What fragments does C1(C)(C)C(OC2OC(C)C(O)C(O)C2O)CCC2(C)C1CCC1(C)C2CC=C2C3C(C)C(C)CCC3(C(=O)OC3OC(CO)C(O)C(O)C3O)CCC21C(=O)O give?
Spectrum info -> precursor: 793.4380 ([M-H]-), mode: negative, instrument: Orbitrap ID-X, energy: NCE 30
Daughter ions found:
59.013|27 C2H3O2-, 71.014|38 C3H3O2-, 89.024|51 C3H5O3-, 101.024|40 C4H5O3-, 113.024|30 C5H5O3-, 119.035|31 C4H7O4-, 587.395|100 C35H55O7-
